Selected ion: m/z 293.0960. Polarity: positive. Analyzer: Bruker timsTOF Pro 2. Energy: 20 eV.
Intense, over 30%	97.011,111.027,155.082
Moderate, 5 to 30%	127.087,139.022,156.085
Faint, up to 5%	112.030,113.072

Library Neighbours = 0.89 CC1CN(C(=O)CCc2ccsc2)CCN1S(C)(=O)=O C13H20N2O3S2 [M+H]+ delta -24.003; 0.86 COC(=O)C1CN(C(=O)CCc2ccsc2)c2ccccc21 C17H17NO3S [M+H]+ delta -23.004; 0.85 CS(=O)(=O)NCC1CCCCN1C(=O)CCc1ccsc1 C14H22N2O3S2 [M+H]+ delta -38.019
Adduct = [M+H]+
Candidate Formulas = C14H13F5O (+0.2 ppm), C14H16N2O3S (+1.9 ppm), C13H18ClFO4 (+3.3 ppm), C17H12F4 (+4.1 ppm), C19H13FO2 (-4.2 ppm); 46 CHNOPSFCl formulas within 10 ppm
Formula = C14H16N2O3S
Precursor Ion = C14H17N2O3S+
Fragments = 155.082 C7H11N2O2+, 111.027 C6H7S+, 97.011 C5H5S+
Smiles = O=C1CC(N(C(=O)CCc2ccsc2)C2CC2)C(=O)N1
